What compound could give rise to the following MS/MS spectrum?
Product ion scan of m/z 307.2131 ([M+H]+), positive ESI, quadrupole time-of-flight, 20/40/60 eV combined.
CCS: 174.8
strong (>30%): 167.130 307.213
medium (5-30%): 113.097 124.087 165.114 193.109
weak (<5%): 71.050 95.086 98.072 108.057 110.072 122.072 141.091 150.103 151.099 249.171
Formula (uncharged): C16H26N4O2. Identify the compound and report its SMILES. O=C(C1CCCOC1CC)N1CCN(c2cc(C)[nH]n2)CC1.
